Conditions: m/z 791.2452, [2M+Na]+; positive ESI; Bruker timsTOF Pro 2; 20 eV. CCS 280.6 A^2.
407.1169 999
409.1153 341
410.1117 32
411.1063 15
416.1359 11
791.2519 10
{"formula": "C18H25ClN2O3S", "precursor_ion": "C36H50Cl2N4NaO6S2+", "rdbe": "7"}
